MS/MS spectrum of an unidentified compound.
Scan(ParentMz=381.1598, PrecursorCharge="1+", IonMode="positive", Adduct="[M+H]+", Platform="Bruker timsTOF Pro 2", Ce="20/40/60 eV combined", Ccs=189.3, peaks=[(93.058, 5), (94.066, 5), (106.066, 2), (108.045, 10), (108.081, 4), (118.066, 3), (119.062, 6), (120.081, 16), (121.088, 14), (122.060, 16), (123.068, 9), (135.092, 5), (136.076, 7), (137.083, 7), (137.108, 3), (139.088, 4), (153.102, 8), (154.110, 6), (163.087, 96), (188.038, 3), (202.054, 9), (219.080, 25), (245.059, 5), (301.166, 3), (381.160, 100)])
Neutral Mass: 380.1518
Formula: C17H24N4O4S
Groups: amide, urea, pyridine
Smiles: CCc1cnccc1CNC(=O)N1CC2(C1)C(C(=O)NC)CCS2(=O)=O
